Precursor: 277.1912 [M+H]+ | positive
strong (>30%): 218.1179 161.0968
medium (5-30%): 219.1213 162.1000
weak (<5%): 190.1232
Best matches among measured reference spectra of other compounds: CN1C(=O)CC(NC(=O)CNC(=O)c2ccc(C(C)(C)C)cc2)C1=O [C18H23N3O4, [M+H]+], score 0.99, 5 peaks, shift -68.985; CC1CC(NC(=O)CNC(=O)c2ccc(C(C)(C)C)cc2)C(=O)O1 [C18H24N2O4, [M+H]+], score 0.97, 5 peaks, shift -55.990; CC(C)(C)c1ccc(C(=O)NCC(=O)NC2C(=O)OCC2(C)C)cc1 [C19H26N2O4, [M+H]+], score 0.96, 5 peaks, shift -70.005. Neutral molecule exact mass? 276.1838. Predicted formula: C16H24N2O2. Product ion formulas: 218.1179 C13H16NO2+; 190.1232 C12H16NO+; 161.0968 C11H13O+. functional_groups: amide, benzene ring. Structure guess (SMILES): c1(C(C)(C)C)ccc(C(=O)NCC(=O)NCCC)cc1. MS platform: Bruker timsTOF Pro 2. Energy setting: 20 eV. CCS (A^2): 176.6.
